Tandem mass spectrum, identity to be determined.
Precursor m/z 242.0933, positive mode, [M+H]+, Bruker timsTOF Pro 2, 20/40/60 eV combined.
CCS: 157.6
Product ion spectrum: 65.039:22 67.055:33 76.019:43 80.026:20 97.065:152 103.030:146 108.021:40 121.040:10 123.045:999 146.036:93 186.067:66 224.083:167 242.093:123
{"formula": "C13H11N3O2", "smiles": "C(#N)c1ccc(NC(=O)c2ccc(CC)o2)nc1"}
